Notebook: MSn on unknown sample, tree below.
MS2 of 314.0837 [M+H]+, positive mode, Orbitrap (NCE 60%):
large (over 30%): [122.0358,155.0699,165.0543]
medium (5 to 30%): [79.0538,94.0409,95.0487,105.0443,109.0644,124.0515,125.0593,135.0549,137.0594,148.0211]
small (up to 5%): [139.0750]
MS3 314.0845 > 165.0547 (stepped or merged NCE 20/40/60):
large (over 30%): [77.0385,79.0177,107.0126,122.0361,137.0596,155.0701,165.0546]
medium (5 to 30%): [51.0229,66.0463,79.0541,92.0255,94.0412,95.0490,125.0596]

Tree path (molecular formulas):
C17H16NO3S+ -(C8H7NS)-> C9H9O3+
FORMULA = C17H15NO3S
SMILES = COc1cc(OC)cc(C(=O)Nc2ccc3sccc3c2)c1
NAME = N-(1-benzothiophen-5-yl)-3,5-dimethoxybenzamide
